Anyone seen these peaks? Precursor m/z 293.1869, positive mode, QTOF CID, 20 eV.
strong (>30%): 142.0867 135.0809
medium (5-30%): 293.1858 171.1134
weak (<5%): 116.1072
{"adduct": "[M+H]+", "formula": "C16H24N2O3", "name": "(3S,4S)-3-(hydroxymethyl)-N-[(4-methoxy-3-methylphenyl)methyl]-4-methylpyrrolidine-1-carboxamide", "smiles": "OCC1CN(C(=O)NCc2ccc(OC)c(C)c2)CC1C"}
